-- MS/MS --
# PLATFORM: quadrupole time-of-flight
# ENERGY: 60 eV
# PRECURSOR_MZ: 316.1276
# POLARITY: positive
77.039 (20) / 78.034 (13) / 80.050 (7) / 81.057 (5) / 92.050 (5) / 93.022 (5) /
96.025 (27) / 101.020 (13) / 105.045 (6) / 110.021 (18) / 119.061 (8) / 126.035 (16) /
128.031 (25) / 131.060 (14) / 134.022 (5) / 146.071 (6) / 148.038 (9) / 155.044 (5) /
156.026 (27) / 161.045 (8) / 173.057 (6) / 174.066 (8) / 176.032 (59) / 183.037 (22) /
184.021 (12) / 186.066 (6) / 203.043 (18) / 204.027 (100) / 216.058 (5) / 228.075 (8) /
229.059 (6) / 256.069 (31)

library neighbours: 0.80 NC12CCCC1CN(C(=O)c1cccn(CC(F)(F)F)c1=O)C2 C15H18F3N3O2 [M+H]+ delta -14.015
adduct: [M+H]+
neutral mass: 315.1195
formula: C14H16F3N3O2
fragments: 256.069 C11H9F3N3O+, 204.027 C8H5F3NO2+, 176.032 C7H5F3NO+
smiles: NC12CCC1CN(C(=O)c1cccn(CC(F)(F)F)c1=O)C2
